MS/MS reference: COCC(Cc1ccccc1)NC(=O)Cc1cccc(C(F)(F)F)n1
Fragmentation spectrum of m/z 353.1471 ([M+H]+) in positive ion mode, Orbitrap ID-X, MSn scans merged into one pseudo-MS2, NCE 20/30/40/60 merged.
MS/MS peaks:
65.0385   8
91.0541   100 [C7H7+]
105.0698   7 [C8H9+]
115.0542   15 [C9H7+]
117.0699   78 [C9H9+]
134.0964   10 [C9H12N+]
135.0552   6 [C7H7N2O+]
166.1228   6 [C10H16NO+]
178.0477   28
185.0522   11 [C8H7F2N2O+]
187.0479   36 [C8H6F3N2+]
321.1213   56 [C17H16F3N2O+]
